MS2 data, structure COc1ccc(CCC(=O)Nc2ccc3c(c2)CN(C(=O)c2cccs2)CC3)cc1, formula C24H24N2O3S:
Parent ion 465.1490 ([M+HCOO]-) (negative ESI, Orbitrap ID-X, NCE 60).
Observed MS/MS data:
41.9980 13
44.9976 80
82.9955 19
118.0656 12
119.0495 100
257.0743 66
280.1331 7
419.1428 14
